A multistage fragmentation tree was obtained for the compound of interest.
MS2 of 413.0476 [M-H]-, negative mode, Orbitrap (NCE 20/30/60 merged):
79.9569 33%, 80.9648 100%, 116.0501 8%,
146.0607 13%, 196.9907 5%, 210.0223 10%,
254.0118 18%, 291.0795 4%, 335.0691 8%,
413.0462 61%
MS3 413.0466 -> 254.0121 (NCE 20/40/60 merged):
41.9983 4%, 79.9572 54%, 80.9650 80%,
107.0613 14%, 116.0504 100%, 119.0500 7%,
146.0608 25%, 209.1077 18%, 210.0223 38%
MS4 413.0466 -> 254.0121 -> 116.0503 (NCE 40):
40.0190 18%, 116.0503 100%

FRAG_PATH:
C16H17N2O7S2- -(C6H9NO2S)-> C10H8NO5S- -(C2H2O5S)-> C8H6N-
Assigned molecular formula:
C16H18N2O7S2
Ontology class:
Carboxylic acids and derivatives / Amino acids, peptides, and analogues
Propose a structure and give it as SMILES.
CC1(C)SC2C(NC(=O)C(c3ccccc3)S(=O)(=O)O)C(=O)N2C1C(=O)O
Name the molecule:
Sulbenicillin
